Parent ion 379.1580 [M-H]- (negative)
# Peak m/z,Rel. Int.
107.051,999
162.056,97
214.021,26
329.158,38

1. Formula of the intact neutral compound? C18H22F2N4O3
2. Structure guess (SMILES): Cc1noc(C2CCN(C(=O)NCCc3ccccc3OC(F)F)CC2)n1
3. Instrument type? Bruker timsTOF Pro 2
4. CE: 40 eV
5. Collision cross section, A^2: 186.0
